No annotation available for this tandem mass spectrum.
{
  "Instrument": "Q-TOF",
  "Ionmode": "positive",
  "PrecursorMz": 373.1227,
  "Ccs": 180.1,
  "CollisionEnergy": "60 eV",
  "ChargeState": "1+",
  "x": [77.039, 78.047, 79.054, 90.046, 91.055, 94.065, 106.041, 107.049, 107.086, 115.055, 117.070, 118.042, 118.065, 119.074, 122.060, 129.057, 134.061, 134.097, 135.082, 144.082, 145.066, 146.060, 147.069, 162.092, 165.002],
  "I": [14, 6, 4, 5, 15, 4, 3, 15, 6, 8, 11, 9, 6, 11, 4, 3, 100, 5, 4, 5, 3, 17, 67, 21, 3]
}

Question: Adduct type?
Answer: [M+H]+
Question: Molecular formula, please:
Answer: C19H20N2O4S
Question: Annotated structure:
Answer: Cc1ccc2c(c1)N(S(=O)(=O)c1ccc3c(c1)C(=O)NCC3)CC(C)O2
